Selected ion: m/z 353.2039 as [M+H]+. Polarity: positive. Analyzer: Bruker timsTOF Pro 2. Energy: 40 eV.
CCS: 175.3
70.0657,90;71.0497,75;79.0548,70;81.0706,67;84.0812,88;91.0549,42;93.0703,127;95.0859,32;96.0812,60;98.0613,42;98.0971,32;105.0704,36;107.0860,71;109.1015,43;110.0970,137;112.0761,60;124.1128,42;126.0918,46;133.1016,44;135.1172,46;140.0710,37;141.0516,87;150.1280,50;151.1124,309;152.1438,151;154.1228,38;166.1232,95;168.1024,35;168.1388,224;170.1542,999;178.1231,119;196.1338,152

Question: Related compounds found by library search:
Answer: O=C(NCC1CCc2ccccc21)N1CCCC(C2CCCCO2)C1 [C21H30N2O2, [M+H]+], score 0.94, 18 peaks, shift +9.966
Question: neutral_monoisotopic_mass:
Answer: 352.1962
Question: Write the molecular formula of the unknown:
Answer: C19H26F2N2O2
Question: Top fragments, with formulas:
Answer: 196.1338 C11H18NO2+; 178.1231 C11H16NO+; 170.1542 C10H20NO+; 168.1388 C10H18NO+; 152.1438 C10H18N+; 110.0970 C7H12N+; 93.0703 C7H9+; 70.0657 C4H8N+
Question: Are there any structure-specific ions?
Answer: 84.0812 = tetrahydropyridinium (piperidine type)
Question: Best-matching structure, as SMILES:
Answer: O=C(NCCc1cc(F)ccc1F)N1CCCC(C2CCCCO2)C1
